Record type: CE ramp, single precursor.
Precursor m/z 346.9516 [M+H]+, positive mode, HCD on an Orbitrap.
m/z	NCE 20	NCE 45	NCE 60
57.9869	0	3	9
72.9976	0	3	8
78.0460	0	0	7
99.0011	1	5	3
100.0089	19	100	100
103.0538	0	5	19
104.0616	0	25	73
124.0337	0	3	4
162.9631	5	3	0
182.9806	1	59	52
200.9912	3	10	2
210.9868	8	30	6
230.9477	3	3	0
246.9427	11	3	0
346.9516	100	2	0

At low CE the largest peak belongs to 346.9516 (C11H12BrN2O2S2+); by high CE, 100.0089 (C3H4N2S+) is largest.
- Annotate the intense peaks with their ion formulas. 246.9427 C8H8BrO2S+; 182.9806 C8H8Br+; 104.0616 C8H8+; 103.0538 C8H7+; 100.0089 C3H4N2S+
- Neutral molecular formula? C11H11BrN2O2S2
- SMILES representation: Cc1cc(S(=O)(=O)Nc2nccs2)c(C)cc1Br
